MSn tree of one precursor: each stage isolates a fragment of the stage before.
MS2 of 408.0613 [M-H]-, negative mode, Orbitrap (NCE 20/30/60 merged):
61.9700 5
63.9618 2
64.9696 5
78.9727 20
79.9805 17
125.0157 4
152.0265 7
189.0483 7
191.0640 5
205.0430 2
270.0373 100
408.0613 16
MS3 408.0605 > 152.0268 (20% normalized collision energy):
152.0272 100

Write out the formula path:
C18H19ClN3O2S2- -(C10H12N2O2S2)-> C8H7ClN-
Question: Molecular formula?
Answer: C18H20ClN3O2S2
Question: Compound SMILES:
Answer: Cc1sc(C)c(-c2cc(C)[nH]n2)c1S(=O)(=O)NCCc1ccc(Cl)cc1
Question: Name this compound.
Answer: N-[2-(4-CHLOROPHENYL)ETHYL]-2,5-DIMETHYL-4-(3-METHYL-1H-PYRAZOL-5-YL)THIOPHENE-3-SULFONAMIDE
